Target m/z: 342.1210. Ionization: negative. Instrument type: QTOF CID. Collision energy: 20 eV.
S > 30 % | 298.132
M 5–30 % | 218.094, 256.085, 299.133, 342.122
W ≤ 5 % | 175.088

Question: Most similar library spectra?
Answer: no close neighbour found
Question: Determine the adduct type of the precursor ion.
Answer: [M-H]-
Question: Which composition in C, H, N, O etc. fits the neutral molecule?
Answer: C16H17N5O4
Question: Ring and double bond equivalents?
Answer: 11
Question: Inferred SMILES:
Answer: CC(C)n1c(=O)[nH]c2ccc(C(=O)Nc3ccn(CC(=O)O)n3)cc21
